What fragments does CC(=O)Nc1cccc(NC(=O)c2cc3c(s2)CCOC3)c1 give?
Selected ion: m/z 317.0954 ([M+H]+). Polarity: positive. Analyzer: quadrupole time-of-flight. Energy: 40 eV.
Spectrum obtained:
ProductMz	I(rel)
109.0112	10
135.0557	14
137.0062	90
167.0168	100
211.0874	15
227.0647	9
230.0523	8
245.0747	19
CCS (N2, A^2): 176.3
